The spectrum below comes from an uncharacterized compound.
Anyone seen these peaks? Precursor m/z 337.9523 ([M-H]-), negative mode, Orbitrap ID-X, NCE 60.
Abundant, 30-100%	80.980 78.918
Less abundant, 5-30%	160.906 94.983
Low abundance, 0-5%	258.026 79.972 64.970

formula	C10H14BrNO3S2
smiles	O=S(=O)(NCC1CCOCC1)c1ccc(Br)s1
